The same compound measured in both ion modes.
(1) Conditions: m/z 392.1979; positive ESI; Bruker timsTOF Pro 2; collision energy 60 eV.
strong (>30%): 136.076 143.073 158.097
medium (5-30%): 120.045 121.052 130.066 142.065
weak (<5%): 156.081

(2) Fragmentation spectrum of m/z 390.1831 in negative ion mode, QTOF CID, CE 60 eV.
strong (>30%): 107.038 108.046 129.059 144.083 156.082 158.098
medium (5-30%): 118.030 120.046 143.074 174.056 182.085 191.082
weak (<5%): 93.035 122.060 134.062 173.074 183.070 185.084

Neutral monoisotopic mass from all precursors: 391.1906 from 392.1979 as [M+H]+; 391.1904 from 390.1831 as [M-H]-.
Formula	C23H25N3O3
Fragments	from the [M+H]+ precursor, 158.097 C11H12N+, 143.073 C10H9N+, 136.076 C8H10NO+, 130.066 C9H8N+, 121.052 C7H7NO+
Smiles	CCc1cccc2c(CC(=O)NC3CCN(c4ccccc4OC)C3=O)c[nH]c12
Name	2-(7-ethyl-1H-indol-3-yl)-N-[1-(2-methoxyphenyl)-2-oxopyrrolidin-3-yl]acetamide
